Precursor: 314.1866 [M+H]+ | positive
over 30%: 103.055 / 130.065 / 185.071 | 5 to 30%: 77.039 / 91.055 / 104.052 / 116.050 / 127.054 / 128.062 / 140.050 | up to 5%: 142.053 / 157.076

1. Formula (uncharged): C18H23N3O2
2. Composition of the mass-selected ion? C18H24N3O2+
3. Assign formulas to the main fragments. 185.071 C11H9N2O+; 140.050 C10H6N+; 77.039 C6H5+
4. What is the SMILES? Cc1c(-c2ccccc2)n[nH]c1C(=O)N1CCC(CCCO)C1
5. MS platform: Bruker timsTOF Pro 2
6. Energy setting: 60 eV
7. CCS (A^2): 180.6
